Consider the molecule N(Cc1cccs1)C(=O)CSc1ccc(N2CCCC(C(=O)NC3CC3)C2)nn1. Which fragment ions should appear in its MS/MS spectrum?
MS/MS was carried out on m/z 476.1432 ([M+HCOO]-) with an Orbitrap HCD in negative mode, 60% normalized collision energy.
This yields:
ProductMz | Relative intensity | assignment
---: | ---: | ---:
44.9977 | 100 | 
64.9696 | 24 | 
63.9619 | 13 | 
138.0916 | 12 | 
138.0127 | 12 | C5H4N3S-
277.1109 | 9 | 
